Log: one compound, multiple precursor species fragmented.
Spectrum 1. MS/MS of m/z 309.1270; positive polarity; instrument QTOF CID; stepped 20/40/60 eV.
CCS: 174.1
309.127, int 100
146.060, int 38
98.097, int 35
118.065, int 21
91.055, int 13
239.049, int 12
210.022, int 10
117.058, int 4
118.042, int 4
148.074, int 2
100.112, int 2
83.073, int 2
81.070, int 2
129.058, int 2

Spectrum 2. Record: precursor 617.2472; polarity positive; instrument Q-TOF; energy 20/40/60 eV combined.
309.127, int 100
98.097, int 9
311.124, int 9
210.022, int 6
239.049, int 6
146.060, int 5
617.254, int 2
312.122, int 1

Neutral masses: 308.1197 from 309.1270 as [M+H]+, 308.1200 from 617.2472 as [2M+H]+.
1. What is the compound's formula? C15H20N2O3S
2. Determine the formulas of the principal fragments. from the [2M+H]+ precursor, 309.127 C15H21N2O3S+; 239.049 C10H11N2O3S+; 210.022 C9H8NO3S+; 146.060 C9H8NO+; 98.097 C6H12N+
3. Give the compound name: 7-[(3,3-dimethylpyrrolidin-1-yl)sulfonyl]-1,2,3,4-tetrahydroisoquinolin-1-one
4. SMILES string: CC1(C)CCN(S(=O)(=O)c2ccc3c(c2)C(=O)NCC3)C1
